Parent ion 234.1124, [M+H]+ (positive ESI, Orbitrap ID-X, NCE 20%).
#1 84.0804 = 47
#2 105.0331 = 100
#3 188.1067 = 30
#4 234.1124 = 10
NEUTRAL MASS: 233.1052
FORMULA: C13H15NO3
FRAGMENTS: 188.1067 C12H14NO+, 105.0331 C7H5O+, 84.0804 C5H10N+
SMILES: CC1(C(=O)O)CCCN1C(=O)c1ccccc1
